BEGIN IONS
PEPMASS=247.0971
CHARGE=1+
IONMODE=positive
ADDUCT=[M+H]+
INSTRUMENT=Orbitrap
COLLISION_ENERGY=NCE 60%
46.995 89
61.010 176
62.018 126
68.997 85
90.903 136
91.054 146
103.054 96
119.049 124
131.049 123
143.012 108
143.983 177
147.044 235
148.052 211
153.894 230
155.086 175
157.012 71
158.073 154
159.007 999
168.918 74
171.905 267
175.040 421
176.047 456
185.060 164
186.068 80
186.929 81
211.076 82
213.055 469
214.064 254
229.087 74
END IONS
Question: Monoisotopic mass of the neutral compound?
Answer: 246.0892
Question: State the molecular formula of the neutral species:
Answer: C14H14O4
Question: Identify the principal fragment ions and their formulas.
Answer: 214.064 C13H10O3+; 213.055 C13H9O3+; 185.060 C12H9O2+; 176.047 C10H8O3+; 175.040 C10H7O3+; 158.073 C11H10O+; 148.052 C9H8O2+; 147.044 C9H7O2+
Question: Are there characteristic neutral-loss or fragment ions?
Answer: 91.054 = benzyl/tropylium
Question: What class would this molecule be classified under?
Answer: Phenylpropanoids and polyketides > Coumarins and derivatives > Pyranocoumarins
Question: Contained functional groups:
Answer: alcohol, benzene ring
Question: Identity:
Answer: Decursinol
Question: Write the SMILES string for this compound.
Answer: CC1(C)Oc2cc3oc(=O)ccc3cc2CC1O
